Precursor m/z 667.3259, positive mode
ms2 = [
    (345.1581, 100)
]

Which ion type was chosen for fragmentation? [2M+Na]+. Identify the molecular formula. C20H22N2O2. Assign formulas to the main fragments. 345.1581 C20H22N2NaO2+. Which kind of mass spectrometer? Bruker timsTOF Pro 2. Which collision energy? 20 eV. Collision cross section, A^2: 264.3.
